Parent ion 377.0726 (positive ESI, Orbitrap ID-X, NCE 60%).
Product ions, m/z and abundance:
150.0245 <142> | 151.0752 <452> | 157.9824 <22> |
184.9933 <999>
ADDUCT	[M+H]+
FORMULA	C18H17ClN2O3S
SMILES	O=C(CCc1ccc(OC)c(OC)c1)Nc1nc2ccc(Cl)cc2s1
